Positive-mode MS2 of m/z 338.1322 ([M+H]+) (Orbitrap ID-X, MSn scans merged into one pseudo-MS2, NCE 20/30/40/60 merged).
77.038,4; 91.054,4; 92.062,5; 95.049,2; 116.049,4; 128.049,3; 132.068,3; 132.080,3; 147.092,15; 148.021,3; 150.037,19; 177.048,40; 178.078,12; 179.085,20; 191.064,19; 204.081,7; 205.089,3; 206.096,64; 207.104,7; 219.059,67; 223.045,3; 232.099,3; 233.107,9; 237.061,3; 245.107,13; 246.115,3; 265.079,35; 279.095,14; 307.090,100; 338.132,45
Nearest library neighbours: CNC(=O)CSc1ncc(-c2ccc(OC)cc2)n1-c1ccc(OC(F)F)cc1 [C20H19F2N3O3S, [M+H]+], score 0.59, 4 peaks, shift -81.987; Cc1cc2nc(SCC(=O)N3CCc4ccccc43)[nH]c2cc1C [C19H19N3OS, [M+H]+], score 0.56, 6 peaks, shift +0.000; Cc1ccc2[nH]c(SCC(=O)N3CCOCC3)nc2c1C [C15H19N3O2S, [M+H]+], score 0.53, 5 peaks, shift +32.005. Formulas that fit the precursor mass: C13H18F3N3O4 (-0.1 ppm), C19H19N3OS (+0.1 ppm), C11H15N9O4 (+0.7 ppm), C16H17F2N3O3 (+3.3 ppm), C10H20ClN7O4 (-4.8 ppm); 29 CHNOPSFCl formulas within 5 ppm. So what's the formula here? C19H19N3OS. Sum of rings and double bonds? 12. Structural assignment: CNC(=O)CSc1ncc(-c2ccccc2)n1-c1ccccc1C.
